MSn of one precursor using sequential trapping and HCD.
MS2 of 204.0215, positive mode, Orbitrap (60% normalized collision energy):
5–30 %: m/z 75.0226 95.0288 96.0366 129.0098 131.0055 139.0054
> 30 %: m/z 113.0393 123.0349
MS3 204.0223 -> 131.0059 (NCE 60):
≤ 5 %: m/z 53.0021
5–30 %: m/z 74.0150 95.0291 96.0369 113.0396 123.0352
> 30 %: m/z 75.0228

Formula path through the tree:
C8H8ClFNO2+ -(C2H3NO2)-> C6H5ClF+
Question: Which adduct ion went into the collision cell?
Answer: [M+H]+
Question: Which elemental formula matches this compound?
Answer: C8H7ClFNO2
Question: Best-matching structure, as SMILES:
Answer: c1cc(Cl)c(F)cc1C(N)C(=O)O
